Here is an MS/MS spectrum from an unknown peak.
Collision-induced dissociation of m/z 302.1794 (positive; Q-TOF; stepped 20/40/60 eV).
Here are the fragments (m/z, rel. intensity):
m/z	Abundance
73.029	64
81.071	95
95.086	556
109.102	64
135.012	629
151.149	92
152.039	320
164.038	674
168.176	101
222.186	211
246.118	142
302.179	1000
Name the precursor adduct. [M+H]+. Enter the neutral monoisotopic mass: 301.1712. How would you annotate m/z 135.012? C4H7O3S+. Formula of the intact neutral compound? C15H27NO3S. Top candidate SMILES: CC(C)C1N(C(=O)CCS(C)(=O)=O)CC12CCCCC2.
